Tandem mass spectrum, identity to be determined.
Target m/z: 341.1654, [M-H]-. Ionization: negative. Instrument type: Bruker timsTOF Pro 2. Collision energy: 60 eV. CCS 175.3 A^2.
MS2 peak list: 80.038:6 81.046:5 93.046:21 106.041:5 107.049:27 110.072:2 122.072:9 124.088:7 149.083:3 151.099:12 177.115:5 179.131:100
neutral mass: 342.1726
formula: C15H26N4O3S
groups: tertiary amine, sulfonamide, piperazine, imidazole
smiles: CCN1CCN(S(=O)(=O)CC2CCCCO2)CC1c1ncc[nH]1
